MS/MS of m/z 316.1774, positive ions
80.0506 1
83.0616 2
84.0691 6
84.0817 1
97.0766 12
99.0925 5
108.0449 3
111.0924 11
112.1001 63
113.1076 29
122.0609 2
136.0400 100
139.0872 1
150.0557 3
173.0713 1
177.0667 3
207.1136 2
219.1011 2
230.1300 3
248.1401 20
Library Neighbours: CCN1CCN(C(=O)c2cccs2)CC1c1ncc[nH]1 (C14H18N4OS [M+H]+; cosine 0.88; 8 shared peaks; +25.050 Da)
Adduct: [M+H]+
Formula: C16H21N5O2
Fragments: 136.0400 C7H6NO2+; 113.1076 C6H13N2+; 112.1001 C6H12N2+
Smiles: CCN1CCN(C(=O)c2ccc(C)[nH]c2=O)CC1c1ncc[nH]1
Instrument: Bruker timsTOF Pro 2
Collision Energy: 40 eV
Ccs: 172.3
